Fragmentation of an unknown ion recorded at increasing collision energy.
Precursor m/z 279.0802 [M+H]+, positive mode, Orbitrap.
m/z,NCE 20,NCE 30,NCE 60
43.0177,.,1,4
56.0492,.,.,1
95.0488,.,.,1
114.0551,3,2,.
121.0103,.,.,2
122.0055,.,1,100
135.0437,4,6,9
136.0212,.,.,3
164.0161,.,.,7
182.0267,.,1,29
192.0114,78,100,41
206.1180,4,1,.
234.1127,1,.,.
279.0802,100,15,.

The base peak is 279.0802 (C13H15N2O3S+) when the collision energy is low and 122.0055 (C6H4NS+) when it is high.
- Fragmentation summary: 192.0114 C9H6NO2S+, 122.0055 C6H4NS+
- What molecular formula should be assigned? C13H14N2O3S
- Predicted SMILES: CC1(O)CN(C(=O)c2ccc3c(c2)NC(=O)CS3)C1
